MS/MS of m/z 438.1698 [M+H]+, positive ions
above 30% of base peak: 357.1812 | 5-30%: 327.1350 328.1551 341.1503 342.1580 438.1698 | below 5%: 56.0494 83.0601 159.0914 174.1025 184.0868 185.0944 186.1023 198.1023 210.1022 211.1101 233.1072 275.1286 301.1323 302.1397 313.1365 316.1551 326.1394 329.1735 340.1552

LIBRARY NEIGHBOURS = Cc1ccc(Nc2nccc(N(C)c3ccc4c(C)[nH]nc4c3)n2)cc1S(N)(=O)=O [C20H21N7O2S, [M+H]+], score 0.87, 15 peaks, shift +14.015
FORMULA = C21H23N7O2S
FRAGMENTS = 357.1812 C21H21N6+; 342.1580 C20H18N6+; 341.1503 C20H17N6+; 184.0868 C11H10N3+
SMILES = Cc1ccc(Nc2nccc(N(C)c3ccc4c(C)n(C)nc4c3)n2)cc1S(N)(=O)=O
NAME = Pazopanib
INSTRUMENT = Orbitrap ID-X
COLLISION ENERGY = NCE 45
